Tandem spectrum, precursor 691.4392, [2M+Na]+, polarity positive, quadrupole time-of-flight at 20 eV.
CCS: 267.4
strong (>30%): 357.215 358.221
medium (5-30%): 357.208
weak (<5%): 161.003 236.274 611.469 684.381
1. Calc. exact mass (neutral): 334.2256
2. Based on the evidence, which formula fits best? C19H30N2O3
